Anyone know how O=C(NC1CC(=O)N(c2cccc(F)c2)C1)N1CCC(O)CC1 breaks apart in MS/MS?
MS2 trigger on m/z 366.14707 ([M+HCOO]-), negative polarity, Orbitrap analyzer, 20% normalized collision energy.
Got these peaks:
44.99765 57
139.05052 2
143.08180 3
176.05089 23
320.14054 100
